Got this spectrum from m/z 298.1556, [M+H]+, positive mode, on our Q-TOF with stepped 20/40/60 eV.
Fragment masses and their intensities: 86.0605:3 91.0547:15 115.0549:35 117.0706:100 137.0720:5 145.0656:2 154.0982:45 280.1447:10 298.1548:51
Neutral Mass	297.1477
Neutral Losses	H2O (water) to 280.1447
Diagnostic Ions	91.0547 = benzyl/tropylium
Formula	C17H19N3O2
Groups	amide; alcohol; benzene ring; pyrazole
Smiles	O=C(NC1CC(O)C1n1cccn1)C1Cc2ccccc2C1
